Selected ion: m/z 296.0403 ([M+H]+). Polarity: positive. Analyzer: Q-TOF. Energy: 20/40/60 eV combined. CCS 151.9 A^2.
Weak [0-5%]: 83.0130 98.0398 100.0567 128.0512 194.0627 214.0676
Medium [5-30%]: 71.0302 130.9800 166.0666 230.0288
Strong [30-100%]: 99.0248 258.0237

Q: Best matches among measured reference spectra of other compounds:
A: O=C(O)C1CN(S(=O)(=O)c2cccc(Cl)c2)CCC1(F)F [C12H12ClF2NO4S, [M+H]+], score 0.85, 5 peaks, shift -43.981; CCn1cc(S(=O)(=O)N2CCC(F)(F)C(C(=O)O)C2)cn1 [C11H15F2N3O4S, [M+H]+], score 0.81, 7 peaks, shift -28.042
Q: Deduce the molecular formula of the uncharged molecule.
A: C10H11F2NO5S
Q: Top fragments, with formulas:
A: 230.0288 C6H10F2NO4S+, 130.9800 C4H3O3S+, 83.0130 C4H3O2+, 71.0302 C4H4F+
Q: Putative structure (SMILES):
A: C1(C(=O)O)CN(S(=O)(=O)c2ccoc2)CCC1(F)F
